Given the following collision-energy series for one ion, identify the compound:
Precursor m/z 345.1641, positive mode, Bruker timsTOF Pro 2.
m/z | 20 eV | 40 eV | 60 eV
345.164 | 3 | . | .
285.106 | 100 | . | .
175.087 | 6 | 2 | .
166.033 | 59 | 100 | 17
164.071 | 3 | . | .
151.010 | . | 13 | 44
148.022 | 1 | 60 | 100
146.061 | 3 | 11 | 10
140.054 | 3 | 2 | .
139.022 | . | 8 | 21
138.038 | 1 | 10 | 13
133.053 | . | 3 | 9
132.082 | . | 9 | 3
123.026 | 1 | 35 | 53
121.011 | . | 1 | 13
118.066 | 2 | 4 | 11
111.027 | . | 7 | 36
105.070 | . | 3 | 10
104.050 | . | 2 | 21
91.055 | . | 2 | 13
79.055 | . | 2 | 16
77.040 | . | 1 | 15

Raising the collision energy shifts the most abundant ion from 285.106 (C16H17N2OS+) to 148.022 (C8H6NS+).
Which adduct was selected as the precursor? [M+H]+. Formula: C19H24N2O2S. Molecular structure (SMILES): CC(C)OCc1ccccc1CNC(=O)N1CCc2sccc2C1.
